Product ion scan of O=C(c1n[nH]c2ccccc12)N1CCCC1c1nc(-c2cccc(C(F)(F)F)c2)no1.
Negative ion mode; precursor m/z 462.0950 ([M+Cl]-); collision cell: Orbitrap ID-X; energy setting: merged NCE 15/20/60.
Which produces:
mz:117.0451 | y:89 | label:C7H5N2- / mz:142.0401 | y:10
mz:184.0869 | y:13 / mz:212.0819 | y:89 | label:C12H10N3O-
mz:426.1177 | y:100 | label:C21H15F3N5O2-
